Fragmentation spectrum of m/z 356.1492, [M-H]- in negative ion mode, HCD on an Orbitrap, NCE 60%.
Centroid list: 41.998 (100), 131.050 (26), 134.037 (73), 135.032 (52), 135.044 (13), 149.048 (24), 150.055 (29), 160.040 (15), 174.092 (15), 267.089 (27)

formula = C20H23NO5
fragments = 174.092 C11H12NO-, 135.044 C8H7O2-, 134.037 C8H6O2-, 131.050 C9H7O-, 41.998 CNO-
diagnostic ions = 41.998 = cyanate
smiles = COc1ccc(OC)c(C(C)NC(=O)CCc2ccc(C(=O)O)cc2)c1
